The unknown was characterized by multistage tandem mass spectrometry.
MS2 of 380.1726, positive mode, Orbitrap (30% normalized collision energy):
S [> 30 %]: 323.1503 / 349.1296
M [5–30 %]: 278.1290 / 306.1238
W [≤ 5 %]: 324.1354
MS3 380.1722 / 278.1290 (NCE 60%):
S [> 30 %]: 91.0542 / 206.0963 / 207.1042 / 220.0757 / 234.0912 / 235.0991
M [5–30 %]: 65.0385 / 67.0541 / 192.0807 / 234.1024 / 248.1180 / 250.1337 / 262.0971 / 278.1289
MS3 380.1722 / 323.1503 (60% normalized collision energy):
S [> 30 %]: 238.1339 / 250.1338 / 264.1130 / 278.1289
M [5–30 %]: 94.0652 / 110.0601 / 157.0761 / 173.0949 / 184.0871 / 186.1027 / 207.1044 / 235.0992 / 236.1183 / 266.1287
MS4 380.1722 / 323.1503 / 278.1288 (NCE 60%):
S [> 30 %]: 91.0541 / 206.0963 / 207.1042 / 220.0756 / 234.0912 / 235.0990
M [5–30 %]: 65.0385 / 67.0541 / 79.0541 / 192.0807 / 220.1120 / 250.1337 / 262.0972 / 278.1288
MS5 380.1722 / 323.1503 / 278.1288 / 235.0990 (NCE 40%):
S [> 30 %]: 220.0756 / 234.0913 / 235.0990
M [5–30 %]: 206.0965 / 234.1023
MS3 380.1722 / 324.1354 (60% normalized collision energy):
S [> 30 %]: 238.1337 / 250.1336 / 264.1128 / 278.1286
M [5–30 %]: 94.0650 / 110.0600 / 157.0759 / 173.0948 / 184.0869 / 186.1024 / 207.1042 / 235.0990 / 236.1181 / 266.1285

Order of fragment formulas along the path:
C20H22N5O3+, minus C3H6N2O2 gives C17H16N3O+
C20H22N5O3+, minus C2H3NO gives C18H19N4O2+, minus CH3NO gives C17H16N3O+, minus CH3N2 gives C16H13NO+
C20H22N5O3+, minus C2H4N2 gives C18H18N3O3+
PRECURSOR_TYPE: [M+H]+. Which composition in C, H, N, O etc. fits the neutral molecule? C20H21N5O3. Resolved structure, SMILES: CNC(=O)NC(=O)Cn1c2c(c(=O)n3nc(-c4cccc(C)c4)cc13)CCC2.
